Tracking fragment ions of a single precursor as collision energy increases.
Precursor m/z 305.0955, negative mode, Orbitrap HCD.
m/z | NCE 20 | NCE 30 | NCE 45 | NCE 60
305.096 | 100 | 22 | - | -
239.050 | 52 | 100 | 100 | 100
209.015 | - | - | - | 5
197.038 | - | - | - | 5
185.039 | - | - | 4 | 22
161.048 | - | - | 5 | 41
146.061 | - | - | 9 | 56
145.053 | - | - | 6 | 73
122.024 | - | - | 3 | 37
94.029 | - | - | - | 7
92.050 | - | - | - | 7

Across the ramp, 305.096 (C15H17N2O3S-) is the base peak at the low end and 239.050 (C10H11N2O3S-) at the high end.
1. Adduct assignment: [M-H]-
2. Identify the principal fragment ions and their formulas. 239.050 C10H11N2O3S-; 185.039 C7H9N2O2S-; 146.061 C9H8NO-; 145.053 C9H7NO-
3. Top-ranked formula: C15H18N2O3S
4. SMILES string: CNS(=O)(=O)c1ccc(NC(=O)C2CC3C=CC2C3)cc1
